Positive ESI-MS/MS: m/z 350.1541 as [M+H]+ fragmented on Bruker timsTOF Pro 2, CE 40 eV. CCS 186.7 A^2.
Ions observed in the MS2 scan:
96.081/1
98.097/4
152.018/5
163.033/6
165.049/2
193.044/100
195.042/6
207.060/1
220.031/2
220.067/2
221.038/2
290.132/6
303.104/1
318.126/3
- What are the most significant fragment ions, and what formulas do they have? 290.132 C15H20N3OS+; 193.044 C9H9N2OS+; 163.033 C8H7N2S+
- Determine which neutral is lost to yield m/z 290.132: C2H4O2
- Predicted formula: C17H23N3O3S
- Structural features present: amide; methoxy; thiophene; pyrimidine
- SMILES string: COCc1nc(OC)c2c(C)c(C(=O)N3CCCCCC3)sc2n1
